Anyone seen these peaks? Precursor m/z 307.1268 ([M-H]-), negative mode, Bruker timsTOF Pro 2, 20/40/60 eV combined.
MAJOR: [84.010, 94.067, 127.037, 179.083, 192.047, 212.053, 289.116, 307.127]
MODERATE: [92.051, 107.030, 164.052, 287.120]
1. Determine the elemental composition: C16H18F2N2O2
2. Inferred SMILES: N#CC1(C(=O)NCC(O)Cc2ccc(F)cc2F)CCCC1
